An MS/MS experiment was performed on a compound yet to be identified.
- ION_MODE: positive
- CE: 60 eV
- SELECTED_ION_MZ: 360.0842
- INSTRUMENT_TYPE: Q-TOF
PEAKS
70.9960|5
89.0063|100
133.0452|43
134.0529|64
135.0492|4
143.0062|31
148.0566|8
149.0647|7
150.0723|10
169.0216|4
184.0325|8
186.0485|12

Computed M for [M+H]+: 360.0842 - 1.0073 = 359.0769
117 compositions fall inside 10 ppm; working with C16H19ClFNO3S (+3.1 ppm; RDBE 7).
Annotated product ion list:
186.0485 C9H10ClFN+, loss of C7H10O3S
143.0062 C7H5ClF+, loss of C9H15NO3S
134.0529 C9H7F+, loss of C7H13ClNO3S
133.0452 C9H6F+, loss of C7H14ClNO3S
89.0063 C3H5OS+, loss of C13H15ClFNO2
Likely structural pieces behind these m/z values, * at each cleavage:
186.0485 *NC1CC1c1c(F)cccc1Cl
143.0062 *C(*)c1c(F)cccc1Cl
134.0529 *c1cccc(F)c1C1CC1*
133.0452 *c1cccc(F)c1C1CC1*
Everything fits N-[2-(2-chloro-6-fluorophenyl)cyclopropyl]-2-(cyclopropanesulfonyl)-2-methylpropanamide, C16H19ClFNO3S, SMILES CC(C)(C(=O)NC1CC1c1c(F)cccc1Cl)S(=O)(=O)C1CC1.
